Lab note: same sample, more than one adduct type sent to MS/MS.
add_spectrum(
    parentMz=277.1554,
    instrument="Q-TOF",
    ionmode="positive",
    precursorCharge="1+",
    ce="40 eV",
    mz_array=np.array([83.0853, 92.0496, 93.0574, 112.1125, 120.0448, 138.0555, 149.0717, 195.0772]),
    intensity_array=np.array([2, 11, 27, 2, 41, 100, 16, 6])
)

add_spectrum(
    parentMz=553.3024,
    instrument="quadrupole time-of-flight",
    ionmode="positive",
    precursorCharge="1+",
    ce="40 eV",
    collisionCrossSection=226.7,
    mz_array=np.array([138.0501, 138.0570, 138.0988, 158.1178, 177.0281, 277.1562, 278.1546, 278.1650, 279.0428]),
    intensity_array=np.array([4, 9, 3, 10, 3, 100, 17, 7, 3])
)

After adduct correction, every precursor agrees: 276.1481 from 277.1554 as [M+H]+, 276.1476 from 553.3024 as [2M+H]+.
- Which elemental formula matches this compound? C15H20N2O3
- Top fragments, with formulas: from the [2M+H]+ precursor, 277.1562 C15H21N2O3+; 158.1178 C8H16NO2+
- Resolved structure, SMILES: O=C(O)CN(C(=O)Cc1cccnc1)C1CCCCC1
